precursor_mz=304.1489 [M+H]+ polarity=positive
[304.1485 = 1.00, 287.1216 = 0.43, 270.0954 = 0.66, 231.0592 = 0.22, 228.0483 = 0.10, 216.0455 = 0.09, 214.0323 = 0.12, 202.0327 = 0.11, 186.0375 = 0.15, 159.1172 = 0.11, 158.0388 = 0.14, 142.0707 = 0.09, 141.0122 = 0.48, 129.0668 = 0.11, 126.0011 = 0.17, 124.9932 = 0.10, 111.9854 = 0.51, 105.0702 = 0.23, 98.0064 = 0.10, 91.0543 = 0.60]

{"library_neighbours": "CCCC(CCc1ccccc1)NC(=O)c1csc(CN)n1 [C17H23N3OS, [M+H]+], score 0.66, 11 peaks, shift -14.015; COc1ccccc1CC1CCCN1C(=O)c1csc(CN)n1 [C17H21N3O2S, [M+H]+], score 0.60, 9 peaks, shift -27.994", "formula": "C16H21N3OS", "fragments": "287.1216 C16H19N2OS+, 270.0954 C16H16NOS+, 141.0122 C5H5N2OS+, 111.9854 C4H2NOS+, 91.0543 C7H7+", "groups": "amide; primary amine; benzene ring; thiazole", "smiles": "CC(C)(CNC(=O)c1csc(CN)n1)Cc1ccccc1", "instrument": "Bruker timsTOF Pro 2", "collision_energy": "20/40/60 eV combined", "ccs": "170.7"}
